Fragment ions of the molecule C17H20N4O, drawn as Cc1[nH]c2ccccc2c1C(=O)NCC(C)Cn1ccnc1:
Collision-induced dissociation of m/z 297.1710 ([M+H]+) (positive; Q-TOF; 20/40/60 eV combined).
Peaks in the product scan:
Big peaks (30-100%):
229.1341 [C14H17N2O+] 158.0609 [C10H8NO+]
Mid-size peaks (5-30%):
130.0662 [C9H8N+] 103.0550
Small peaks (0-5%):
297.1708 [C17H21N4O+] 77.0389 [C6H5+]
Collision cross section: 175.6
